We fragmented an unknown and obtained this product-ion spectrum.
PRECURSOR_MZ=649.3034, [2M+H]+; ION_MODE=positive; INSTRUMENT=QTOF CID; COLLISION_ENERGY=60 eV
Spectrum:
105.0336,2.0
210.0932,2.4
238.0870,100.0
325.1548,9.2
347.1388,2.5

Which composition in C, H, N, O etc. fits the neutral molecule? C19H20N2O3. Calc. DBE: 11. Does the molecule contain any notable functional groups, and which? amide; methoxy; benzene ring. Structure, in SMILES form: COC1CN(C(=O)c2ccc(C)c(NC(=O)c3ccccc3)c2)C1.
